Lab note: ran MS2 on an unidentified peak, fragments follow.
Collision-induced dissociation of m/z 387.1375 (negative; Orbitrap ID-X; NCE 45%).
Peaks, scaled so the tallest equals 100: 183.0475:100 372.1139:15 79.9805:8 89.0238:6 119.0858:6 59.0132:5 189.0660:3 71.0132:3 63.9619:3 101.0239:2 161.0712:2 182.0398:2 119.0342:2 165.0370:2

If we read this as [M-H]-, the neutral should be 387.1375 + 1.0073 = 388.1448 Da.
The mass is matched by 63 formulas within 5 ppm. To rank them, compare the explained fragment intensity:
C20H24N2O4S -2.3 ppm, 100%
C11H26FN6O4PS -2.6 ppm, 97%
C12H26ClFN6O3S -3.1 ppm, 94%
C14H25N6O3PS +0.3 ppm, 90%
C13H21FN8O3S +1.7 ppm, 90%
Highest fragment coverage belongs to C20H24N2O4S, which deviates by -2.3 ppm and has RDBE 10.
With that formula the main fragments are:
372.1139 C19H20N2O4S-, loss of a methyl radical (CH3)
189.0660 C10H9N2O2-, loss of C10H14O2S
183.0475 C9H11O2S-, loss of C11H12N2O2
119.0858 C9H11-, loss of C11H12N2O4S
79.9805 H2NO2S-, loss of C20H21NO2
It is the C20H24N2O4S compound drawn as COc1ccc(NS(=O)(=O)c2c(C)cc(C)cc2C)cc1N1CCCC1=O.
